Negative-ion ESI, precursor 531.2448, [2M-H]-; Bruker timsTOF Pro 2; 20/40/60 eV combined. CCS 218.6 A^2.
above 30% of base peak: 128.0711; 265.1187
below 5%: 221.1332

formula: C13H18N2O4
smiles: Cc1noc(C)c1CC(=O)N1CCC(C)(C(=O)O)C1
